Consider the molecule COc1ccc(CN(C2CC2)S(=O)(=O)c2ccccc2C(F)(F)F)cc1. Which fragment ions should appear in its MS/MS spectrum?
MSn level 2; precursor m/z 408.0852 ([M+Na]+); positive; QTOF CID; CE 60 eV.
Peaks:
Product m/z	I
77.0391	67
78.0463	52
91.0555	65
121.0650	1000
Ion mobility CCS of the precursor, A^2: 179.1
